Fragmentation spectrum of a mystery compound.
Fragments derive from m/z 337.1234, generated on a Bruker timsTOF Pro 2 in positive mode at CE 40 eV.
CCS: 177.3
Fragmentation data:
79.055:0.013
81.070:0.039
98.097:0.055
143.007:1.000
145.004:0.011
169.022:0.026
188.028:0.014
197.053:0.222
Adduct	[M+H]+
Neutral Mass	336.1153
Precursor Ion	C16H19ClFN4O+
Fragments	197.053 C11H11ClF+, 143.007 C7H5ClF+, 98.097 C6H12N+, 81.070 C6H9+
Formula	C16H18ClFN4O
Rdbe	9
Groups	amide, benzene ring, aryl fluoride, aryl chloride
Smiles	O=C(Cn1ccnn1)NCC1(c2ccc(F)cc2Cl)CCCC1
